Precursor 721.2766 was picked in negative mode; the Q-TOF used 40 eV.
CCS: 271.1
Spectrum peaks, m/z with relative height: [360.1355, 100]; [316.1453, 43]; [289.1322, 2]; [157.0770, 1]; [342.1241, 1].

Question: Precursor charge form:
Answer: [2M-H]-
Question: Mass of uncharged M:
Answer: 361.1426
Question: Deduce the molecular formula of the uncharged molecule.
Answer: C21H19N3O3
Question: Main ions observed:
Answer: 360.1355 C21H18N3O3-; 316.1453 C20H18N3O-
Question: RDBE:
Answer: 14
Question: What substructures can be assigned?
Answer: carboxylic acid, amide, benzene ring, pyrazole
Question: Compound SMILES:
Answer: O=C(O)C1Cc2ccccc2CN1C(=O)c1cnn(Cc2ccccc2)c1
